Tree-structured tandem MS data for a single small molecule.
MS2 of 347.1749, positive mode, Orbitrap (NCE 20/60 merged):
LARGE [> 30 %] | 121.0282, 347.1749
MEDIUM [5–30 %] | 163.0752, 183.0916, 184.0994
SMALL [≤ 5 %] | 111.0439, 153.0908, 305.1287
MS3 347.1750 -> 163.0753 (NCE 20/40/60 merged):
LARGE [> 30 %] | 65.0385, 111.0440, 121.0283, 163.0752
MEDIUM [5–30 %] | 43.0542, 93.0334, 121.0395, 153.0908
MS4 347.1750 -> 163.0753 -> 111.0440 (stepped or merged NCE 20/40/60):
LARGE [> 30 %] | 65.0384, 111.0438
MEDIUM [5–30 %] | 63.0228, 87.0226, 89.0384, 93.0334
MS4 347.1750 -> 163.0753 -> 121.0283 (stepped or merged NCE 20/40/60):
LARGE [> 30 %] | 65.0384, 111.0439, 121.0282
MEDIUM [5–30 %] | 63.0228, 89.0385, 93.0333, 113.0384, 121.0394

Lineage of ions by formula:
C22H23N2O2+ -(C12H12N2)-> C10H11O2+ -(C4H4)-> C6H7O2+
C22H23N2O2+ -(C12H12N2)-> C10H11O2+ -(C3H6)-> C7H5O2+
Adduct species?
[M+H]+
Q: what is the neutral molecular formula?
C22H22N2O2
Molecule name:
3-propoxy-N-[4-(pyridin-4-ylmethyl)phenyl]benzamide
Candidate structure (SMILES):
CCCOc1cccc(C(=O)Nc2ccc(Cc3ccncc3)cc2)c1
